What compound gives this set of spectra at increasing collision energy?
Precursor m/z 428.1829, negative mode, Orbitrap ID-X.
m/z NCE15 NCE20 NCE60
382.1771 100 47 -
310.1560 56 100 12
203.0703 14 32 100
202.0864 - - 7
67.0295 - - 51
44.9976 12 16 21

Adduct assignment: [M+HCOO]-. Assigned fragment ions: 382.1771 C21H24N3O4-; 310.1560 C18H20N3O2-; 67.0295 C3H3N2-. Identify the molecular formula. C21H25N3O4. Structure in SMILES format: CCCc1cc(=O)oc2cc(OC(C)C(=O)NCCCn3ccnc3)ccc12.
